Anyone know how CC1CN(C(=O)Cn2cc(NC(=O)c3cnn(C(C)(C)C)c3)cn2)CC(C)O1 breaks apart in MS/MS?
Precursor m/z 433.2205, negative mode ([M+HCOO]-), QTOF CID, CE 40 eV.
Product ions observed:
{"moz": [123.092,166.026,190.074,231.113,263.114,272.115,290.125,387.215], "I": [28,10,7,50,9,8,11,100]}
Ion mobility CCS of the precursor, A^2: 219.2
